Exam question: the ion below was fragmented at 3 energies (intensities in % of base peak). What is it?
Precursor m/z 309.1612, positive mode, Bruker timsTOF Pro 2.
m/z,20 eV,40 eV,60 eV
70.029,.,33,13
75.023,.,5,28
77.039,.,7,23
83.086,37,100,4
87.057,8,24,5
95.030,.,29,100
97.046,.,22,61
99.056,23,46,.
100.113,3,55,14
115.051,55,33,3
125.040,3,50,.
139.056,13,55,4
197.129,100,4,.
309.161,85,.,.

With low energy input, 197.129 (C10H17N2O2+) is the prominent product ion; with high energy input, 95.030 (C6H4F+) is.
{"adduct": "[M+H-NH3]+", "formula": "C16H24FN3O3", "smiles": "CC(NC(N)=O)C(=O)NC(COc1ccccc1F)C(C)(C)C", "name": "2-(carbamoylamino)-N-[1-(2-fluorophenoxy)-3,3-dimethylbutan-2-yl]propanamide"}
